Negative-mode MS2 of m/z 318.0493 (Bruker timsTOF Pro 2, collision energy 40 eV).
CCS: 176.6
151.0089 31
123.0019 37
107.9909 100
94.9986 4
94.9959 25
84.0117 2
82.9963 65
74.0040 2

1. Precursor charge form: [M-H]-
2. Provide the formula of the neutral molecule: C13H13N5OS2
3. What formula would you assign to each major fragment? 151.0089 C5H3N4S-, 94.9959 C5H3S-, 82.9963 C4H3S-
4. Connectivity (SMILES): O=C(Cn1nnc(-c2cccs2)n1)NCCc1cccs1
5. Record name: 2-[5-(thiophen-2-yl)-2H-1,2,3,4-tetrazol-2-yl]-N-[2-(thiophen-2-yl)ethyl]acetamide
